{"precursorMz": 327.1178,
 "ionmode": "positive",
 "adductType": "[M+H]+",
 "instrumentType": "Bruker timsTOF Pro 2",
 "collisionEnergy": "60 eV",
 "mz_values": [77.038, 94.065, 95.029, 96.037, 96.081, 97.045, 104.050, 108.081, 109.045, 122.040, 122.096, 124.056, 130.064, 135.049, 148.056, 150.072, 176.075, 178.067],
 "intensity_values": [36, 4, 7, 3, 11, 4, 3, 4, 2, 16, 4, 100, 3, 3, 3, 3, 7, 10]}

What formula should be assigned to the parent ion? C15H20FN2O3S+
So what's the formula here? C15H19FN2O3S
How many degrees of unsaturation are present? 7
Molecular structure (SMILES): O=C1C(N2CCCS(=O)(=O)CC2)CCN1c1ccccc1F
